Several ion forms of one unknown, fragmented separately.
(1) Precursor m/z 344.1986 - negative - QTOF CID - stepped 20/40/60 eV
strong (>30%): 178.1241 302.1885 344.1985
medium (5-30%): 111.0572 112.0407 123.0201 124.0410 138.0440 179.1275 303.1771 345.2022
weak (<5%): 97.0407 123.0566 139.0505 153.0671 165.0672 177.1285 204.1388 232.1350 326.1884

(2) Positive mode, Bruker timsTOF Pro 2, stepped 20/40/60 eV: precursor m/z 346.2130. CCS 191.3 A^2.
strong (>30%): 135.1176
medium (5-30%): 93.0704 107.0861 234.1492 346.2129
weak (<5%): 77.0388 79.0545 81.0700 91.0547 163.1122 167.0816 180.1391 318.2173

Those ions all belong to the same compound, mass 345.2059 from 344.1986 as [M-H]-; 345.2057 from 346.2130 as [M+H]+.
- Formula: C19H27N3O3
- Fragmentation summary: from the [M+H]+ precursor, 234.1492 C14H20NO2+; 135.1176 C10H15+; 107.0861 C8H11+; 93.0704 C7H9+; 79.0545 C6H7+
- Molecular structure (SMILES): Cc1noc(C)c1NC(=O)CCNC(=O)C12CC3CC(CC(C3)C1)C2
